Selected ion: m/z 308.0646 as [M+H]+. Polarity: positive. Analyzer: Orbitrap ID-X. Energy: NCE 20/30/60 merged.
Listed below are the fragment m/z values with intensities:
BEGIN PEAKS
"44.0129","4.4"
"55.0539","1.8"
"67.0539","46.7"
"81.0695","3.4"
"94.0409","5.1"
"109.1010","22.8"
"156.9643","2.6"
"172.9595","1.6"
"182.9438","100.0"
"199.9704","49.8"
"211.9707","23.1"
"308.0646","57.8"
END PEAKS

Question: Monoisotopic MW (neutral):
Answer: 307.0572
Question: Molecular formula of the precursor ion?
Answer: C15H19BrNO+
Question: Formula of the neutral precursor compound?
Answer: C15H18BrNO
Question: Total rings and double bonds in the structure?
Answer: 7
Question: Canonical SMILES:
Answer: O=C(NCCC1=CCCCC1)c1ccccc1Br
